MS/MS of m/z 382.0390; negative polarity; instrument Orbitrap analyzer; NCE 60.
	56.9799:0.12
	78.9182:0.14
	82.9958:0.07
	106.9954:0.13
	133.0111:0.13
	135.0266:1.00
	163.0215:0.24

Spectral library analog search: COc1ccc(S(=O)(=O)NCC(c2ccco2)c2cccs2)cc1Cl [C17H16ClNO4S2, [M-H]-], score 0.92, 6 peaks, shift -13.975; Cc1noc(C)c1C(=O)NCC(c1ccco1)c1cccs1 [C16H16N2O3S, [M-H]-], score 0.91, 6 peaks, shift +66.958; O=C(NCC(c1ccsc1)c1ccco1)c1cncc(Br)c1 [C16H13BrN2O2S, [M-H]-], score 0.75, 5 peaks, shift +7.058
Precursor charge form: [M-H]-
Candidate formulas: C17H15F2NO3S2 (+0.4 ppm), C12H7F6N5O3 (+2.5 ppm), C13H16Cl2F5NO2 (-4.0 ppm); 84 CHNOPSFCl formulas within 5 ppm
From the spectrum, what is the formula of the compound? C17H15F2NO3S2
What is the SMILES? O=S(=O)(Cc1cc(F)ccc1F)NCC(c1ccco1)c1cccs1
Known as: 1-(2,5-difluorophenyl)-N-[2-(furan-2-yl)-2-(thiophen-2-yl)ethyl]methanesulfonamide
